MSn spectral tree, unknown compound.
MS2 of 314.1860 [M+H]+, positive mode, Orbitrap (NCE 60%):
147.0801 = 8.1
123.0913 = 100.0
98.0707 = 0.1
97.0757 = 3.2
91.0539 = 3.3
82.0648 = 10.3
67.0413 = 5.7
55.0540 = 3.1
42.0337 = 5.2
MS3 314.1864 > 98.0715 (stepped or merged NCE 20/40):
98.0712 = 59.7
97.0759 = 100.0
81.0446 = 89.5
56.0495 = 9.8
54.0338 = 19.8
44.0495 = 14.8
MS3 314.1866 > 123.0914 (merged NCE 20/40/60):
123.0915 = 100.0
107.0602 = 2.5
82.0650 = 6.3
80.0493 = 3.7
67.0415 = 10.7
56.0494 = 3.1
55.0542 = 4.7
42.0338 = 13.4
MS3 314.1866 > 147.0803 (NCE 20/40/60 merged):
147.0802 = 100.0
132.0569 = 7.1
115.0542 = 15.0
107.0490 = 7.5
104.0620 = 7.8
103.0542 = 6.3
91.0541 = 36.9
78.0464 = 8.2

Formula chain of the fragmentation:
C18H24N3O2+ -(C11H13NO2)-> C7H11N2+
C18H24N3O2+ -(C8H13N3O)-> C10H11O+
Formula	C18H23N3O2
Smiles	COc1ccc2c(c1)C(C(=O)NC(C)c1cn(C)nc1C)CC2
